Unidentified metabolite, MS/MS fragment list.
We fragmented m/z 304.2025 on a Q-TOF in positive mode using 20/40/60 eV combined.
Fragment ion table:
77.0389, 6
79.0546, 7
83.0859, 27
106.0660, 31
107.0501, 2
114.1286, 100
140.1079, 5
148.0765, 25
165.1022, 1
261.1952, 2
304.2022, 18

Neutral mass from [M+H]+: 304.2025 - 1.0073 = 303.1952 Da.
Searched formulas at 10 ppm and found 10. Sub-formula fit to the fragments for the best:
C10H25N9S -0.5 ppm, 83%
C17H25N3O2 +1.8 ppm, 99%
C12H26ClN7 +4.6 ppm, 78%
C10H22FN9O +6.9 ppm, 88%
C15H24F3N3 +9.9 ppm, 83%
The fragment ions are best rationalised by C17H25N3O2 (delta +1.8 ppm, RDBE 7).
Candidate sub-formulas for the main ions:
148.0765 C9H10NO+, loss of C8H16N2O
114.1286 C7H16N+, loss of C10H10N2O2
106.0660 C7H8N+, loss of C10H18N2O2
83.0859 C6H11+, loss of C11H15N3O2
79.0546 C6H7+, loss of C11H19N3O2
Portions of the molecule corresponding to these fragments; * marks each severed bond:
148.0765 *Cc1cccc(NC(C)=O)c1
114.1286 *N(C)CC1CCCC1
83.0859 *CC1CCCC1
79.0546 *c1cccc(*)c1
Note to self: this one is CC(=O)Nc1cccc(CNC(=O)N(C)CC2CCCC2)c1, C17H25N3O2.
